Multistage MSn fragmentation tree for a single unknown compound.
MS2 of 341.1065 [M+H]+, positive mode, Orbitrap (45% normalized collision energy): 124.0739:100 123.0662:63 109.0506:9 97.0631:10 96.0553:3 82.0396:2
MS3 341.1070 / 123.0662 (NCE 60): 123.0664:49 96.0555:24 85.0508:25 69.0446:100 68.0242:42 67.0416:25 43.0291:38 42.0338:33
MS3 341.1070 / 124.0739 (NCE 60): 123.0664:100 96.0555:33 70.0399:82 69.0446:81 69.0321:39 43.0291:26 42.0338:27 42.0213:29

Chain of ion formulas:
C17H17N4O2S+, minus C12H10O2S gives C5H7N4+
C17H17N4O2S+, minus C12H9O2S gives C5H8N4+
1. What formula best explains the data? C17H16N4O2S
2. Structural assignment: n12ncnc1N(S(=O)(=O)c1cccc(-c3ccccc3)c1)CCC2
3. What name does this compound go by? 4-{[1,1'-biphenyl]-3-sulfonyl}-4H,5H,6H,7H-[1,2,4]triazolo[1,5-a]pyrimidine
